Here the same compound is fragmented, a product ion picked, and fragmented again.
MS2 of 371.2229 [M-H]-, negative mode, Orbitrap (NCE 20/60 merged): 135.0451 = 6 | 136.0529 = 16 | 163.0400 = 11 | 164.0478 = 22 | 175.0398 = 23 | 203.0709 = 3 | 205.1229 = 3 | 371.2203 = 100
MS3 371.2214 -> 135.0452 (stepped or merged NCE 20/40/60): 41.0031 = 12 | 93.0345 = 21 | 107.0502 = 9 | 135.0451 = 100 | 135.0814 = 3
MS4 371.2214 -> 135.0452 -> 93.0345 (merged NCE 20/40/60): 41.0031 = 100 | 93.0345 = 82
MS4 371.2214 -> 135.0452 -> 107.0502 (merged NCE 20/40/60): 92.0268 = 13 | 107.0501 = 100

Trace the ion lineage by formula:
C23H31O4- -(C15H24O2)-> C8H7O2- -(C2H2O)-> C6H5O-
C23H31O4- -(C15H24O2)-> C8H7O2- -(CO)-> C7H7O-
1. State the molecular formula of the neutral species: C23H32O4
2. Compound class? Organic oxygen compounds > Organooxygen compounds > Carbonyl compounds
3. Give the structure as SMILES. CC(=CCc1c(O)cc(C)c(C=O)c1O)CCC1(C)C(C)CCC(=O)C1C
4. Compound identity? LL-Z1272.Episilon
